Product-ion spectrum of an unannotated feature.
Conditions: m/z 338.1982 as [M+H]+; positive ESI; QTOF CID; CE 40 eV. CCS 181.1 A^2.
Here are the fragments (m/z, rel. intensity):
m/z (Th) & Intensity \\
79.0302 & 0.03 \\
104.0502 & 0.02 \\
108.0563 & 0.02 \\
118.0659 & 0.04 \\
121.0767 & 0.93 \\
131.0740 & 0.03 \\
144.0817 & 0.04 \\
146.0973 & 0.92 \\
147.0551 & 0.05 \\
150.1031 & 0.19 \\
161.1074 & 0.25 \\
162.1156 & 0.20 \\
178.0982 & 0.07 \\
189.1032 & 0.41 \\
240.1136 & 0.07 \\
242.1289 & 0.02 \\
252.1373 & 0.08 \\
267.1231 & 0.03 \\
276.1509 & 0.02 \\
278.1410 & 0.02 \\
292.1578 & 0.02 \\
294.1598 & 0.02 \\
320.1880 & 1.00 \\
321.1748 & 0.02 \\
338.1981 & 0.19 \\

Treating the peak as [M+H]+ leaves a neutral of 338.1982 - 1.0073 = 337.1909 Da.
For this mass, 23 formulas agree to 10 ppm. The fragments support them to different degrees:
C16H24FN5O2 -1.4 ppm, 95%
C19H23N5O +2.0 ppm, 100%
C17H28N3O2P -2.9 ppm, 95%
C18H28ClN3O -3.5 ppm, 95%
Best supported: C19H23N5O, mass error +2.0 ppm, RDBE 11.
Sub-formulas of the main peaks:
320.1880 C19H22N5+, loss of water (H2O)
189.1032 C11H13N2O+, loss of C8H11N3
178.0982 C9H12N3O+, loss of C10H12N2
162.1156 C10H14N2+, loss of C9H10N3O
161.1074 C10H13N2+, loss of C9H11N3O
150.1031 C8H12N3+, loss of C11H12N2O
147.0551 C8H7N2O+, loss of C11H17N3
146.0973 C10H12N+, loss of C9H12N4O
121.0767 C7H9N2+, loss of C12H15N3O
Substructures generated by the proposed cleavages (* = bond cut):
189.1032 *C(=O)Nc1cccc(N2CCCC2)c1
178.0982 *C(=O)c1cc(N2CCCC2)ncn1
162.1156 *Nc1cccc(N2CCCC2)c1
161.1074 *Nc1cccc(N2CCCC2)c1
Compound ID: 6-(pyrrolidin-1-yl)-N-[3-(pyrrolidin-1-yl)phenyl]pyrimidine-4-carboxamide; molecular formula C19H23N5O; SMILES C1CCCN1c1cc(C(=O)Nc2cccc(N3CCCC3)c2)ncn1
